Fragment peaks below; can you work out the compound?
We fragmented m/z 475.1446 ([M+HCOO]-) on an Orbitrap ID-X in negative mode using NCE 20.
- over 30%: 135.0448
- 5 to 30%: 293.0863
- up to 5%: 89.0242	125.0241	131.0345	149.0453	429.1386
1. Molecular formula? C19H26O11
2. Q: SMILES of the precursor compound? CC(=O)c1ccc(OC2OC(COC3OCC(O)C(O)C3O)C(O)C(O)C2O)cc1
3. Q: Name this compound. Bungeiside C
4. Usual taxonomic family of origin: Asteraceae
